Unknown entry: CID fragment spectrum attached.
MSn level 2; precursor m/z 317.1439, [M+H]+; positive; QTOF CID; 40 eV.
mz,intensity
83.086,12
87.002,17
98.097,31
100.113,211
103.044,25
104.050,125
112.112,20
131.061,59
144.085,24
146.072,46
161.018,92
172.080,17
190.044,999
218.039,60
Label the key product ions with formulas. 190.044 C9H8N3S+; 104.050 C7H6N+; 100.113 C6H14N+
Which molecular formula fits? C16H20N4OS
Predicted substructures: amide; thioether; benzene ring; piperidine
Structure, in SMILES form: CC1CCCN(C(=O)CSc2nnc(-c3ccccc3)[nH]2)C1
